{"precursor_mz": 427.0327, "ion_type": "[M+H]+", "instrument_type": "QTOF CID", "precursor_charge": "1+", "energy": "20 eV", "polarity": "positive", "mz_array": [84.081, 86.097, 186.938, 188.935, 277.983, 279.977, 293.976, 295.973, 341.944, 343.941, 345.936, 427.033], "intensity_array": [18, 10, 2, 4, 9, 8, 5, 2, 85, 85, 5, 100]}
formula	C17H19BrN2O4S
groups	amide, sulfonamide, benzene ring, piperidine, furan, aryl bromide
smiles	c1(C)cc(Br)oc1C(=O)Nc1ccc(S(=O)(=O)N2CCCCC2)cc1
name	5-bromo-3-methyl-N-[4-(piperidine-1-sulfonyl)phenyl]furan-2-carboxamide
